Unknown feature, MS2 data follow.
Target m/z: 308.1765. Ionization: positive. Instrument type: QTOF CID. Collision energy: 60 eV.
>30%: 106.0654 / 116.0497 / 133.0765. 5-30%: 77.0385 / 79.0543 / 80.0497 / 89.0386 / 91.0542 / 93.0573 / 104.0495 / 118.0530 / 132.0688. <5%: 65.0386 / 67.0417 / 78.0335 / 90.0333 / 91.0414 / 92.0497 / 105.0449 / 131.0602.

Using [M+H]+, the arithmetic 308.1765 - 1.0073 gives 307.1692 Da for M.
16 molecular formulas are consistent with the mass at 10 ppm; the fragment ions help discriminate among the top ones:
C16H22FN3O2 -1.2 ppm, 100%
C19H21N3O +2.5 ppm, 100%
C12H18FN9 +7.5 ppm, 100%
C16H25N3OS -8.5 ppm, 100%
Fragment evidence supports C19H21N3O and C12H18FN9 equally; accepted formula C19H21N3O at +2.5 ppm with RDBE 11.
Here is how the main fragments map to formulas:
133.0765 C8H9N2+, loss of C11H13NO
116.0497 C8H6N+, loss of C11H16N2O
106.0654 C7H8N+, loss of C12H14N2O
79.0543 C6H7+, loss of C13H15N3O
77.0385 C6H5+, loss of C13H17N3O; phenyl
Here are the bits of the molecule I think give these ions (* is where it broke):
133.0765 *c1ccc2c(n1)CNCC2
79.0543 *c1ccccc1
77.0385 *c1ccccc1
Hence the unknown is C1CC(c2ccccc2)CN1C(=O)c1ccc2c(n1)CNCC2, corresponding to C19H21N3O.
